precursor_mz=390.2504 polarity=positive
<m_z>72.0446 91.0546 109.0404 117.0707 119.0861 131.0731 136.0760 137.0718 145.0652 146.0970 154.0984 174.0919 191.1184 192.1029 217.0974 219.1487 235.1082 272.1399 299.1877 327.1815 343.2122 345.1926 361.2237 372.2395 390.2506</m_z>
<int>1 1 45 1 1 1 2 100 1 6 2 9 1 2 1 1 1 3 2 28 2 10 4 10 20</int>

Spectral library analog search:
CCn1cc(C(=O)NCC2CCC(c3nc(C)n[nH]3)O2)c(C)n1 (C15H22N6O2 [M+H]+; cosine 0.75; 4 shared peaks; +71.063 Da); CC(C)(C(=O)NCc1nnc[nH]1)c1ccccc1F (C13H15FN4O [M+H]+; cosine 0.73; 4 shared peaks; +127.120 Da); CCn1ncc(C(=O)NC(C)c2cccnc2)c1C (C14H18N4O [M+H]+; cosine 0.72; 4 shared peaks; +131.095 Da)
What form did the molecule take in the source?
[M+H]+
Candidate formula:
C20H31N5O3
Output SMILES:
CCn1cc(C(=O)NCC23CC(C(=O)N(C)C)(C2)C2(CCNCC2)O3)c(C)n1
Instrument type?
Bruker timsTOF Pro 2
Energy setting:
stepped 20/40/60 eV
Collision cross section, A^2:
202.8
